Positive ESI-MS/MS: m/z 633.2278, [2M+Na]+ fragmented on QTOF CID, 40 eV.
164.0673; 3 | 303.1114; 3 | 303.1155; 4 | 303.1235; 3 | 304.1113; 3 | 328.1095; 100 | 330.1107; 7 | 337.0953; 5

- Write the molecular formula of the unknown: C15H19N3O2S
- Top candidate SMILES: CC(=O)NC(C(=O)Nc1nc2c(C)cccc2s1)C(C)C
- What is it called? 2-acetamido-3-methyl-N-(4-methyl-1,3-benzothiazol-2-yl)butanamide
